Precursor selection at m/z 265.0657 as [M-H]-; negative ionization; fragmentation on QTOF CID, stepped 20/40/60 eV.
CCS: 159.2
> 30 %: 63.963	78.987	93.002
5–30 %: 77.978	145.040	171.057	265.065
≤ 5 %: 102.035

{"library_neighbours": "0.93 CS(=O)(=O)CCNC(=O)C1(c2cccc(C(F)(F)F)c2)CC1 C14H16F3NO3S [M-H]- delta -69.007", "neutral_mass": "266.0725", "candidate_formulas": "C6H13F3N2O6 (+1.5 ppm), C12H14N2O3S (+1.7 ppm), C9H13ClF2N4O (-6.1 ppm), C14H15ClO3 (+7.5 ppm); 31 CHNOPSFCl formulas within 10 ppm", "formula": "C12H14N2O3S", "fragments": "171.057 C10H7N2O-, 145.040 C8H5N2O-, 102.035 C7H4N-, 93.002 C2H5O2S-, 78.987 CH3O2S-, 77.978 CH2O2S-, 63.963 O2S-", "smiles": "CC(CS(C)(=O)=O)NC(=O)c1ccc(C#N)cc1", "name": "4-cyano-N-(1-methanesulfonylpropan-2-yl)benzamide"}
